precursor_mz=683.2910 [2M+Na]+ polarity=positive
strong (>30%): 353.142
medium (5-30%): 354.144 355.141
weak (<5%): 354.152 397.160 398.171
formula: C17H22N4OS
precursor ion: C34H44N8NaO2S2+
fragments: 353.142 C17H22N4NaOS+
name: 2-{[4-(3,4-dimethylphenyl)-4H-1,2,4-triazol-3-yl]sulfanyl}-1-(piperidin-1-yl)ethan-1-one
smiles: Cc1ccc(-n2cnnc2SCC(=O)N2CCCCC2)cc1C
instrument: Bruker timsTOF Pro 2
collision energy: 40 eV
ccs: 278.6
